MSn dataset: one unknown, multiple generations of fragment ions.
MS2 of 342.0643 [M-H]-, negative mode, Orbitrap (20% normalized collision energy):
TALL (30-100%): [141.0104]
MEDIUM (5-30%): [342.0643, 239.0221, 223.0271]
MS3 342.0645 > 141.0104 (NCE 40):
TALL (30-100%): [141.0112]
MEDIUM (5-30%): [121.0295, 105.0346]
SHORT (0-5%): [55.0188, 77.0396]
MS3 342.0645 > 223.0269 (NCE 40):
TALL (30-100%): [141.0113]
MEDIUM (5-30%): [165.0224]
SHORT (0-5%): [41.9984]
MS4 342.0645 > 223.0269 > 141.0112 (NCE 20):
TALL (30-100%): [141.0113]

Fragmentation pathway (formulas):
C17H13ClN3O3- -(C10H7N3O2)-> C7H6ClO-
Question: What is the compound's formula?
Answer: C17H14ClN3O3
Question: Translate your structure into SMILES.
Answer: c1(-c2nonc2NC(=O)COc2ccc(Cl)cc2C)ccccc1
